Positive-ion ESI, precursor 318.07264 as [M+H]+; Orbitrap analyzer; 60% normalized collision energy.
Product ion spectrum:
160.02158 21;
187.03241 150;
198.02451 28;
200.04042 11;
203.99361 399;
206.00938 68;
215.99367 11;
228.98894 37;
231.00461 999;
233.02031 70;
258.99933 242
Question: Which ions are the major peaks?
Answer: 258.99933 C12H7N2OS2+, 233.02031 C11H9N2S2+, 231.00461 C11H7N2S2+, 228.98894 C11H5N2S2+, 187.03241 C10H7N2S+
Question: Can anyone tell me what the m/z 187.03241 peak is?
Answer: C10H7N2S+
Question: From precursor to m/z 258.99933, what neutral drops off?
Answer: C3H9N
Question: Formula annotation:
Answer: C15H15N3OS2
Question: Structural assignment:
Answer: CC(C)NC(=O)c1sc2nc(-c3cccs3)ccc2c1N
Question: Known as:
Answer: 3-amino-N-isopropyl-6-(2-thienyl)thieno[2,3-b]pyridine-2-carboxamide
